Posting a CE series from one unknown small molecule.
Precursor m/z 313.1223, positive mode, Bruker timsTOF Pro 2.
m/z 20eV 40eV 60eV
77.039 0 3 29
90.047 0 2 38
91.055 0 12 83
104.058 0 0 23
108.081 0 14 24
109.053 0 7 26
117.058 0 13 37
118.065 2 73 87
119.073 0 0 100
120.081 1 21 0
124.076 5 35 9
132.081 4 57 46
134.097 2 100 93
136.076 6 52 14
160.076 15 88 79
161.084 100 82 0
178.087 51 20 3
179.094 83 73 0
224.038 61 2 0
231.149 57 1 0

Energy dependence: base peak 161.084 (C10H11NO+) at low CE -> 119.073 (C8H9N+) at high CE.
Question: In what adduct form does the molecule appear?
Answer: [M+H]+
Question: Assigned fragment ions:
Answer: 224.038 C10H10NO3S+, 179.094 C10H13NO2+, 178.087 C10H12NO2+, 161.084 C10H11NO+, 160.076 C10H10NO+, 136.076 C8H10NO+, 134.097 C9H12N+, 132.081 C9H10N+
Question: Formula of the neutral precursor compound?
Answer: C14H20N2O4S
Question: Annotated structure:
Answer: CN(c1cccc(CCC(=O)O)c1)S(=O)(=O)N1CCCC1
Question: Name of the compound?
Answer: 3-{3-[methyl(pyrrolidine-1-sulfonyl)amino]phenyl}propanoic acid
